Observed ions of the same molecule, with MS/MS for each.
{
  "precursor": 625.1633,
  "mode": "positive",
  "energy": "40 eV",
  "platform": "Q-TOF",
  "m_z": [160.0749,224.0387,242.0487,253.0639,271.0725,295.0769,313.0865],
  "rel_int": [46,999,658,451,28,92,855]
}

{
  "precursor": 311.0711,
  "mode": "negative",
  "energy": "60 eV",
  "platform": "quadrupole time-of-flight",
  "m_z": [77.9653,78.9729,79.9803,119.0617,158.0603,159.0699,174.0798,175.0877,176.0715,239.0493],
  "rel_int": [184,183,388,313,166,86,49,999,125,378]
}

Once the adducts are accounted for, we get 312.0780 from 625.1633 as [2M+H]+, 312.0784 from 311.0711 as [M-H]-.
1. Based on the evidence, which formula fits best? C13H16N2O5S
2. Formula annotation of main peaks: from the [M-H]- precursor, 239.0493 C10H11N2O3S-; 158.0603 C10H8NO-; 79.9803 H2NO2S-; 78.9729 HNO2S-; 77.9653 NO2S-
3. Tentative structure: O=C(O)CCNS(=O)(=O)c1ccc2c(c1)CCCC(=O)N2
